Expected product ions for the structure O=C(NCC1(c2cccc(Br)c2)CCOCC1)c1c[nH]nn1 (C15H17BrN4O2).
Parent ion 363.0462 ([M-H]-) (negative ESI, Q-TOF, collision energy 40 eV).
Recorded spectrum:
68.025,6(C2H2N3-) 78.919,68(Br-) 95.012,13 123.031,12(C4H3N4O-)
124.039,29 256.108,4(C14H14N3O2-) 363.046,100(C15H16BrN4O2-)
CCS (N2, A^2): 181.1
